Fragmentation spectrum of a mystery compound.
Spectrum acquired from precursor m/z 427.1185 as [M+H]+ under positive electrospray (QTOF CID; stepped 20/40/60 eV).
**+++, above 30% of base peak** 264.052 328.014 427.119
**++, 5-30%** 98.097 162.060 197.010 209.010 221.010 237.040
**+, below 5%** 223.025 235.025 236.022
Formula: C16H22ClF3N4O2S
Smiles: O=S(=O)(N1CCCCCC1)N1CCN(c2ncc(C(F)(F)F)cc2Cl)CC1
